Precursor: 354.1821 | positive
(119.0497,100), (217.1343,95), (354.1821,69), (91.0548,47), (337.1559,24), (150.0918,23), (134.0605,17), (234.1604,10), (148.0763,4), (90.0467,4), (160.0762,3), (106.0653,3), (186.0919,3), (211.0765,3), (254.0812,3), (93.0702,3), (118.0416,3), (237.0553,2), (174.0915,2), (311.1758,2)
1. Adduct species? [M+H]+
2. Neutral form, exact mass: 353.1739
3. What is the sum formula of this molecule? C20H23N3O3
4. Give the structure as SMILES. CN(C(=O)c1cccc(COc2ccccc2C(N)=O)c1)C1CCNC1
5. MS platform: Bruker timsTOF Pro 2
6. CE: 20/40/60 eV combined
7. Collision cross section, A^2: 178.5
